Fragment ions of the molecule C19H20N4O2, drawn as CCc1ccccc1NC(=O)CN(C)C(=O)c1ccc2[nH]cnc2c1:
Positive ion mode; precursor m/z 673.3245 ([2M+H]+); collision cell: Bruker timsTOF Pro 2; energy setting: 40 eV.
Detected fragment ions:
* 216.077 <100>
* 145.040 <29>
* 188.084 <10>
* 311.092 <2>
CCS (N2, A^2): 255.2
